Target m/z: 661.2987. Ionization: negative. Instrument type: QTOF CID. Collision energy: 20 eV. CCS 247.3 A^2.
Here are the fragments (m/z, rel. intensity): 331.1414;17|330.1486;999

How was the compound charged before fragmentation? [2M-H]-. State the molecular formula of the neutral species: C17H21N3O4. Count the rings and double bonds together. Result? 9.
